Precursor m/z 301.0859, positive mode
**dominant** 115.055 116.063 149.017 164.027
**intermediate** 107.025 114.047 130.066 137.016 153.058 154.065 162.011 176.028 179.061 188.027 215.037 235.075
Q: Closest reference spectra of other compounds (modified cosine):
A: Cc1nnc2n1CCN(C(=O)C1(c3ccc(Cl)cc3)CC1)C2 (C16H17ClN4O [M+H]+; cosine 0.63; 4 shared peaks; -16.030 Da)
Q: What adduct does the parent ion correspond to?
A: [M+H]+
Q: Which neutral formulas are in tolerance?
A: C15H13ClN4O (+2.8 ppm), C14H18Cl2N2O (-3.3 ppm), C8H15F2N4O4P (-4.2 ppm), C7H17ClN6O3S (+5.0 ppm), C12H19ClF2O2S (+8.0 ppm); 57 CHNOPSFCl formulas within 10 ppm
Q: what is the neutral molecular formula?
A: C15H13ClN4O
Q: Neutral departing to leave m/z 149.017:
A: C6H8N4O
Q: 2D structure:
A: n1cnc2onc(C)c2c1N1CCc2cc(Cl)ccc2C1
Q: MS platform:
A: Bruker timsTOF Pro 2
Q: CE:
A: 60 eV
Q: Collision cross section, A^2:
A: 168.8
